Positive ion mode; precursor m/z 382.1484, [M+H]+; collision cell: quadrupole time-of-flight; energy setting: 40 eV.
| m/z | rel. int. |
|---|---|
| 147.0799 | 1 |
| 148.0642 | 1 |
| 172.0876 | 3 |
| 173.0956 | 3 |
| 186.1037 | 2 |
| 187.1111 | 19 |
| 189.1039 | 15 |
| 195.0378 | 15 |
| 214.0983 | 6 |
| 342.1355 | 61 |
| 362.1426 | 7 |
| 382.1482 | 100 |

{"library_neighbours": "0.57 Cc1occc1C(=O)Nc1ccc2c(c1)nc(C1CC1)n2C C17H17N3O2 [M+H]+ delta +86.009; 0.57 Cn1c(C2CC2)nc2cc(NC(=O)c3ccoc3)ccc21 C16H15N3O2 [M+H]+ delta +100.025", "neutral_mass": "381.1401", "formula": "C20H17F2N5O", "fragments": "362.1426 C20H17FN5O+; 342.1355 C20H16N5O+; 214.0983 C12H12N3O+; 195.0378 C9H5F2N2O+", "smiles": "C(=O)(Nc1ccc2c(c1)nc(C1CC1)n2C)c1ccc2[nH]c(C(F)F)nc2c1", "name": "N-(2-cyclopropyl-1-methyl-1H-1,3-benzodiazol-5-yl)-2-(difluoromethyl)-1H-1,3-benzodiazole-5-carboxamide"}
